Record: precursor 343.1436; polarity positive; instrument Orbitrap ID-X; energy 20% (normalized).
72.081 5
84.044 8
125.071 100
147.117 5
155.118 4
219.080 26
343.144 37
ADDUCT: [M+H]+
CANDIDATE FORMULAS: C14H22N4O4S (+0.4 ppm), C9H20ClF5N6 (+1.5 ppm), C12H27N2O5PS (-4.4 ppm), C15H23FN4S2 (+4.4 ppm), C13H27ClN2O4S (-4.9 ppm); 35 CHNOPSFCl formulas within 5 ppm
FORMULA: C14H22N4O4S
FRAGMENTS: 219.080 C8H15N2O3S+, 125.071 C6H9N2O+, 84.044 C4H6NO+, 72.081 C4H10N+
SMILES: Cc1cc(OC2CCN(S(=O)(=O)N3CCOCC3)C2)nc(C)n1
